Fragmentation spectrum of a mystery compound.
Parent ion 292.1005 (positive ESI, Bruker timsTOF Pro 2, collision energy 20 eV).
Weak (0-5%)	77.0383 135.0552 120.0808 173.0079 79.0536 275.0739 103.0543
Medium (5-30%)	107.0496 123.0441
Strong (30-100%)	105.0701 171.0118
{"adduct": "[M+H]+", "neutral_mass": "291.0929", "precursor_ion": "C15H18NO3S+", "fragments": "171.0118 C7H7O3S+, 107.0496 C7H7O+, 105.0701 C8H9+", "diagnostic_ions": "77.0383 = phenyl", "formula": "C15H17NO3S", "rdbe": "8", "groups": "methoxy, sulfonamide, benzene ring", "smiles": "COc1ccc(S(=O)(=O)NCCc2ccccc2)cc1"}
